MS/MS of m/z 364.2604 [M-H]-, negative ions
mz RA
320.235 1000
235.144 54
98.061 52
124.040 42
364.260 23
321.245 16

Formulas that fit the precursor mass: C20H35N3O3 (-0.5 ppm), C20H38ClF2N (+4.4 ppm), C20H35F4N (-7.9 ppm), C21H33F2N3 (+9.4 ppm); 17 CHNOPSFCl formulas within 10 ppm
Best-fit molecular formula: C20H35N3O3
Major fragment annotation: 320.235 C18H30N3O2-, 235.144 C13H19N2O2-, 124.040 C6H6NO2-, 98.061 C5H8NO-
Please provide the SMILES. C(=O)(NC(C(=O)NCC1(N2CCCCC2)CCCCC1)C(C)O)C1CC1
Instrument: Bruker timsTOF Pro 2
Which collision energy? stepped 20/40/60 eV
Collision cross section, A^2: 194.7
